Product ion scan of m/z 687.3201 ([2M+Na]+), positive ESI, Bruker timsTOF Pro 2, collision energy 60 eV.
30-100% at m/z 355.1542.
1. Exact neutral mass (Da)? 332.1649
2. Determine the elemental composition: C17H21FN4O2
3. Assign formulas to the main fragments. 355.1542 C17H21FN4NaO2+
